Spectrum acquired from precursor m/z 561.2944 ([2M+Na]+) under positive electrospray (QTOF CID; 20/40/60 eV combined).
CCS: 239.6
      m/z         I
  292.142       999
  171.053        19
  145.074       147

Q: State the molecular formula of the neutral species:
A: C16H19N3O
Q: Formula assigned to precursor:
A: C32H38N6NaO2+
Q: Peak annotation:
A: 292.142 C16H19N3NaO+; 145.074 C7H10N2Na+
Q: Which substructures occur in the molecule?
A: urea, benzene ring, pyridine
Q: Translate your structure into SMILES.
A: CC(NC(=O)NC(C)c1ccccn1)c1ccccc1
